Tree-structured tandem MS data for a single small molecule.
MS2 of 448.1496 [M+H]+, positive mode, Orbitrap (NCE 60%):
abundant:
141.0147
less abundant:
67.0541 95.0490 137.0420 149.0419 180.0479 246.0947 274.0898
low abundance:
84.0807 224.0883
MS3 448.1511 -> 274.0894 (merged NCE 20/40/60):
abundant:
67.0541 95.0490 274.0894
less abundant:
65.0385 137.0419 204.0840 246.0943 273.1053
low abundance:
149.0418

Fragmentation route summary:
C22H24F2N3O3S+ -(C7H8F2N2O)-> C15H16NO2S+
Question: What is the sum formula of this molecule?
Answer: C22H23F2N3O3S
Question: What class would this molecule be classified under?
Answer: Benzene and substituted derivatives / Benzoyl derivatives
Question: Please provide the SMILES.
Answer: NC(=O)c1c(NC(=O)C2CCCN(C(=O)c3cc(F)cc(F)c3)C2)sc2c1CCCC2
Question: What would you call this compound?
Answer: N-(3-carbamoyl-4,5,6,7-tetrahydro-1-benzothiophen-2-yl)-1-(3,5-difluorobenzoyl)piperidine-3-carboxamide
